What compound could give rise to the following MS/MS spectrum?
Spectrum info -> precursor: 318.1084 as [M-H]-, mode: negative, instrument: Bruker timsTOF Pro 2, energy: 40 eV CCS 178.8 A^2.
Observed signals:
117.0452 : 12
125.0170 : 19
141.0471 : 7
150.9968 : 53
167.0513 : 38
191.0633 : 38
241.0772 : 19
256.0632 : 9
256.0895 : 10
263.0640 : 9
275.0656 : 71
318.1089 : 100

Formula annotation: C16H18FN3OS. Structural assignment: CCc1ccc(F)cc1C(=O)Nc1nc2c(s1)CC(N)CC2.
